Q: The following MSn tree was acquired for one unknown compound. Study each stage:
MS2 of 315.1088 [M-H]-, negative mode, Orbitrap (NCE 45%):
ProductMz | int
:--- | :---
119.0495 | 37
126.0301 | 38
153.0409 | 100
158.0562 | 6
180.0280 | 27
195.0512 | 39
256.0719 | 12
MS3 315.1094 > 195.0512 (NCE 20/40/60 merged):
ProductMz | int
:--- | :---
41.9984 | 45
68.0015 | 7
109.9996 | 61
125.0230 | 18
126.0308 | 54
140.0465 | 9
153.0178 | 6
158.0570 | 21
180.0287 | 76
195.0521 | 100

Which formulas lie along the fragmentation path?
C15H15N4O4- -(C8H8O)-> C7H7N4O3-
Q: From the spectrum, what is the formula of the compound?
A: C15H16N4O4
Q: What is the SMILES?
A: COc1nc(CNC(=O)c2ccc(C(C)=O)cc2)nc(OC)n1
